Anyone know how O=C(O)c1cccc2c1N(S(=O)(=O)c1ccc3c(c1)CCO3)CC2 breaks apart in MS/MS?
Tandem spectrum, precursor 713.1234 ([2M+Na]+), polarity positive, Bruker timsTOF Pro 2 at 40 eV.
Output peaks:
368.056; 100 = C17H15NNaO5S+,
184.038; 34 = C9H7NNaO2+,
185.047; 25,
328.063; 4 = C17H14NO4S+,
146.060; 2 = C9H8NO+
